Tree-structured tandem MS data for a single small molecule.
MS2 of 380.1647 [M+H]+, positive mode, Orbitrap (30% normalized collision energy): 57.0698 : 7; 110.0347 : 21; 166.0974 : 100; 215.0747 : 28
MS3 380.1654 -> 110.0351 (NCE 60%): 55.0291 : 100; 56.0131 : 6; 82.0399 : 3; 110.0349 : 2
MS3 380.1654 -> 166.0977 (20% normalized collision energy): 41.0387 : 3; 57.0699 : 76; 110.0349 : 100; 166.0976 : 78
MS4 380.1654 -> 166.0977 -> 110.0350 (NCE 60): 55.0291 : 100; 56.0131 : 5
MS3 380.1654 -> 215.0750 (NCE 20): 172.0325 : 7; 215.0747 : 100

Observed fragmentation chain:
C18H24ClFN5O+ -(C14H20ClFN2)-> C4H4N3O+
C18H24ClFN5O+ -(C10H12ClFN2)-> C8H12N3O+ -(C4H8)-> C4H4N3O+
C18H24ClFN5O+ -(C8H11N3O)-> C10H13ClFN2+
Question: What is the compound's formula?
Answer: C18H23ClFN5O
Question: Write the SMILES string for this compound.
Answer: CC(C)Cn1cc(NC(=O)N2CCN(c3ccc(F)cc3Cl)CC2)cn1
